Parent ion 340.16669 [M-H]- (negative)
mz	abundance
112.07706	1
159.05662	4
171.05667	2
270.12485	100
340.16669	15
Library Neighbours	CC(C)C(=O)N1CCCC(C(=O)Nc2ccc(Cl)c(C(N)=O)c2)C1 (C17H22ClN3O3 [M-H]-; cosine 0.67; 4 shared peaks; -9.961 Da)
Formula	C19H23N3O3
Smiles	CCCC(=O)N1CCCC(C(=O)Nc2cccc3c(=O)[nH]ccc23)C1
Instrument	Orbitrap ID-X
Collision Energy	NCE 30%
